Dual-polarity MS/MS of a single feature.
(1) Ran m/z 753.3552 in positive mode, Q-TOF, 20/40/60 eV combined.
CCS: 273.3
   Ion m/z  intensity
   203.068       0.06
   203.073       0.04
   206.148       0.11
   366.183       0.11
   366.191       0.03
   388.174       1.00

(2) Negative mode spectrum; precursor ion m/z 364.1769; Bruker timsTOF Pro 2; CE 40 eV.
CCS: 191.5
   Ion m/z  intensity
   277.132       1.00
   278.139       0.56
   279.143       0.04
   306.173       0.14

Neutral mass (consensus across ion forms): 365.1830 from 753.3552 as [2M+Na]+; 365.1842 from 364.1769 as [M-H]-
Q: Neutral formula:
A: C19H27NO6
Q: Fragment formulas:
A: from the [M-H]- precursor, 306.173 C17H24NO4-; 278.139 C15H20NO4-; 277.132 C15H19NO4-
Q: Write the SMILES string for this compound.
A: CCOc1cc(C(=O)N2CCOCC2CC(C)C)ccc1OCC(=O)O
